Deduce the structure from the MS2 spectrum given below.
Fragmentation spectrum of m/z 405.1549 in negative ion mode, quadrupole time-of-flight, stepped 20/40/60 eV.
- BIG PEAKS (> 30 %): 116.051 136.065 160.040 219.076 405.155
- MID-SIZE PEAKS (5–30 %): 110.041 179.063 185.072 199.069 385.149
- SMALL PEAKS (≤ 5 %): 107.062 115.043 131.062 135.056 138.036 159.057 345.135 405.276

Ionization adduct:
[M-H]-
Best-fit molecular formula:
C20H21F3N4O2
Resolved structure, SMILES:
Cc1nn(CC(F)(F)F)c(C)c1C1COCCN1C(=O)c1cccc2cc[nH]c12
